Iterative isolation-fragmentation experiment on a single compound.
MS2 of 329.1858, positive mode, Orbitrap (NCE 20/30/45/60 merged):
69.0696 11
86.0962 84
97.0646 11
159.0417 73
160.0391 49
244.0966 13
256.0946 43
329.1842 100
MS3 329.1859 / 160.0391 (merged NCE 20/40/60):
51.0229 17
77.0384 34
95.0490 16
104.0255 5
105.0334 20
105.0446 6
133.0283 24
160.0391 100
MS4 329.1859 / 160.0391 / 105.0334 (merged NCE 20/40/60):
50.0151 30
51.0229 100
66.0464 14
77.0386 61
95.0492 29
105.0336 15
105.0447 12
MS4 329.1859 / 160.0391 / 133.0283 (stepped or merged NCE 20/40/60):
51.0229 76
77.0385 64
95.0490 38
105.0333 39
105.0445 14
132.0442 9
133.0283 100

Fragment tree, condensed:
C19H25N2O3+, minus C10H19NO gives C9H6NO2+, minus C2HNO gives C7H5O+
C19H25N2O3+, minus C10H19NO gives C9H6NO2+, minus CHN gives C8H5O2+
State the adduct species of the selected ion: [M+H]+
Which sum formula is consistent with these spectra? C19H24N2O3
Proposed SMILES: c1cccc2c1C(=O)N(CCCCCC(=O)NC1CCCC1)C2=O
